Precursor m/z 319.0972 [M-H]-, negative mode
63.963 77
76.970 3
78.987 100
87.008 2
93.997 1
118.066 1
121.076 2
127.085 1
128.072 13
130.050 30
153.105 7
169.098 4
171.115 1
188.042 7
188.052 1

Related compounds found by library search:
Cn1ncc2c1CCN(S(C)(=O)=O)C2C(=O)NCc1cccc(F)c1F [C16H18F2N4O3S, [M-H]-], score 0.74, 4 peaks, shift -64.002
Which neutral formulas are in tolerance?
C12H20N2O6S (+0.8 ppm), C10H18Cl2N8 (+4.2 ppm), C9H22Cl2N4O4 (+8.3 ppm); 71 CHNOPSFCl formulas within 10 ppm
Formula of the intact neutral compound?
C12H20N2O6S
Substructures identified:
carboxylic acid, amide, sulfonamide, piperidine, morpholine
Structure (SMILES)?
CS(=O)(=O)N1CCCCC1C(=O)N1CCOC(C(=O)O)C1
Molecule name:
4-(1-methanesulfonylpiperidine-2-carbonyl)morpholine-2-carboxylic acid
MS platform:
Bruker timsTOF Pro 2
CE:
60 eV
Collision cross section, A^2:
169.3
